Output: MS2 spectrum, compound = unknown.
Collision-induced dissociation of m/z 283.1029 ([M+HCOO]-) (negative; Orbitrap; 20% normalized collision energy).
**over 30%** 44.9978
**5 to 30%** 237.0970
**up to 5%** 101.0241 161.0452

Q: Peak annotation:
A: 237.0970 C9H17O7-, 161.0452 C6H9O5-, 44.9978 CHO2-
Q: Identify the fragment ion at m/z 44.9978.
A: CHO2-
Q: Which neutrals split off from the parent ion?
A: CH2O2 (formic acid from the adduct) to 237.0970
Q: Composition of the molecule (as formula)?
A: C9H18O7
Q: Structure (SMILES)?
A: CC(O)COC1OC(CO)C(O)C(O)C1O
